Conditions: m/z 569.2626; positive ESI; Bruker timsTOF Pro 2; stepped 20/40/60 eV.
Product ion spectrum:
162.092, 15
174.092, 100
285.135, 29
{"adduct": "[2M+H]+", "formula": "C15H16N4O2", "precursor_ion": "C30H33N8O4+", "fragments": "285.135 C15H17N4O2+; 174.092 C11H12NO+; 162.092 C10H12NO+", "smiles": "N(Cc1ccc(N2CCCC2=O)cc1)C(=O)c1cc[nH]n1"}
